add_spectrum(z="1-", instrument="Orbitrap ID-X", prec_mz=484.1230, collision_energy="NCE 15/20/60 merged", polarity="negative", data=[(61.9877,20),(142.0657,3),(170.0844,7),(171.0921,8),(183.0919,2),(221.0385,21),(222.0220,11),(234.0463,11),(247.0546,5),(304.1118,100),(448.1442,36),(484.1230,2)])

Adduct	[M+Cl]-
Neutral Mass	449.1522
Candidate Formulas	C23H21ClFN7 (+1.1 ppm), C16H29ClN7O2PS (+1.4 ppm), C19H26ClF2N3O5 (+1.5 ppm), C23H23N5O3S (+3.2 ppm), C20H27N5O3S2 (-4.3 ppm); 113 CHNOPSFCl formulas within 5 ppm
Formula	C23H23N5O3S
Precursor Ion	C23H23ClN5O3S-
Fragments	448.1442 C23H22N5O3S-, 304.1118 C15H18N3O2S-, 221.0385 C10H9N2O2S-
Groups	nitrile, sulfonamide, urea, benzene ring
Name	N-(3-CYANOPHENYL)-4-(4-METHYL-1,1-DIOXIDO-5-PHENYL-3-ISOTHIAZOLYL)-1,4-DIAZEPANE-1-CARBOXAMIDE
Smiles	CC1=C(c2ccccc2)S(=O)(=O)N=C1N1CCCN(C(=O)Nc2cccc(C#N)c2)CC1
